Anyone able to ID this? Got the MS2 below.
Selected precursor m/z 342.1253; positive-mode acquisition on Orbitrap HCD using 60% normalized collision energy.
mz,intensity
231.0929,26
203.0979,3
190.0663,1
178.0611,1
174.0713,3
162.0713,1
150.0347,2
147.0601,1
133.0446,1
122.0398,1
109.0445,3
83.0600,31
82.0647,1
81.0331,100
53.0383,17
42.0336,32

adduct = [M+H]+
neutral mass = 341.1176
precursor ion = C18H17FN3O3+
fragments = 231.0929 C13H12FN2O+, 109.0445 C7H6F+, 83.0600 C4H7N2+, 81.0331 C5H5O+, 53.0383 C4H5+, 42.0336 C2H4N+
diagnostic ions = 109.0445 = fluorobenzyl
formula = C18H16FN3O3
rdbe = 12
smiles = CN1C(=O)NC(c2ccc(F)cc2)C2=C1CN(Cc1ccco1)C2=O
